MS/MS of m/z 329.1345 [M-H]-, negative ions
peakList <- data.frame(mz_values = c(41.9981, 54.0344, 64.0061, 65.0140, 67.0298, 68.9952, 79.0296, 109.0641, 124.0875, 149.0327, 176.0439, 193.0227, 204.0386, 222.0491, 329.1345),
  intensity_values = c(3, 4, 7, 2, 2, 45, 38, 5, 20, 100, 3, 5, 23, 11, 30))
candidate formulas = C13H17F3N6O (+0.6 ppm), C26H18 (+2.8 ppm), C18H19F5 (+3.3 ppm), C16H16F2N6 (+4.0 ppm); 31 CHNOPSFCl formulas within 5 ppm
formula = C13H17F3N6O
precursor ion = C13H16F3N6O-
smiles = CCc1nn(C)cc1NC(=O)NCc1cc(C(F)(F)F)nn1C
instrument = Orbitrap ID-X
collision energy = NCE 20/30/60 merged
